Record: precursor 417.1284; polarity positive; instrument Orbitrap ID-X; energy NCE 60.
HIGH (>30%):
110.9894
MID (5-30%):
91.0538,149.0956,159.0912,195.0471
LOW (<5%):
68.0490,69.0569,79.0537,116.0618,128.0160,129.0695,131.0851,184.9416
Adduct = [M+H]+
Neutral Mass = 416.1228
Precursor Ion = C21H25N2O3S2+
Formula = C21H24N2O3S2
Rdbe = 11
Smiles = O=C(NC1CC2CC1CN2S(=O)(=O)c1ccc2c(c1)CCCC2)c1cccs1
